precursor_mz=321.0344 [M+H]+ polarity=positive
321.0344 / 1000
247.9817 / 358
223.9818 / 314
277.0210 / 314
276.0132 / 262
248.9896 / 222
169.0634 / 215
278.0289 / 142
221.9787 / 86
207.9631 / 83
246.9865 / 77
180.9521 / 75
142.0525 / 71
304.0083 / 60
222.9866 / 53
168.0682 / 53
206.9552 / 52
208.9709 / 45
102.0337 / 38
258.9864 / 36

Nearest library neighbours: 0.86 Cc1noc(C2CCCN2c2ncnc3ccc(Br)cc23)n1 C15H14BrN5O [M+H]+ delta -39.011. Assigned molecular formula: C13H13BrN4O. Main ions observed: 277.0210 C12H12BrN3+, 247.9817 C10H7BrN3+, 223.9818 C8H7BrN3+. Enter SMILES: NC(=O)C1CCCN1c1ncnc2ccc(Br)cc12. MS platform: Orbitrap ID-X, MSn scans merged into one pseudo-MS2. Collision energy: merged NCE 20/40/45/60.
